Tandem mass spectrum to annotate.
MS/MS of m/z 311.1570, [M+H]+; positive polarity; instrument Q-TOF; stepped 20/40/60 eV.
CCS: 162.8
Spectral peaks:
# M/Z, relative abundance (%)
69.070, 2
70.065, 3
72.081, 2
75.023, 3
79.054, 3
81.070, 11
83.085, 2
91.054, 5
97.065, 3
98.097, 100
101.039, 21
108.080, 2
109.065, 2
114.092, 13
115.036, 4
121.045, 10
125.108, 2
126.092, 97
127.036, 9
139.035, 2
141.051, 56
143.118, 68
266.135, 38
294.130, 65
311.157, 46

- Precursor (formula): C16H21F2N2O2+
- What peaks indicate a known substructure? 91.054 = benzyl/tropylium
- Best-fit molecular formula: C16H20F2N2O2
- Which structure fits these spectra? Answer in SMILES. CC1CCC(C(N)=O)CN1C(=O)CCc1cccc(F)c1F
- Name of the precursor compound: 1-[3-(2,3-difluorophenyl)propanoyl]-6-methylpiperidine-3-carboxamide
